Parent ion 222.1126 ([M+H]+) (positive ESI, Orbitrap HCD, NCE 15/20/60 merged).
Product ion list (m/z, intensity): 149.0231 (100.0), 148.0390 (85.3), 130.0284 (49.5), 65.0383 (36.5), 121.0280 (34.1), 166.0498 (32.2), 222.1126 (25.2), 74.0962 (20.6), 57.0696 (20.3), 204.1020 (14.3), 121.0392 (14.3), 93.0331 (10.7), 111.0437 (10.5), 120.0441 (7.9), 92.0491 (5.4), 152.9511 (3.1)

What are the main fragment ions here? 149.0231 C8H5O3+; 148.0390 C8H6NO2+; 130.0284 C8H4NO+
Proposed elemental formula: C12H15NO3
Structure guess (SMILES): OC(=O)c1ccccc1C(=O)NC(C)(C)C
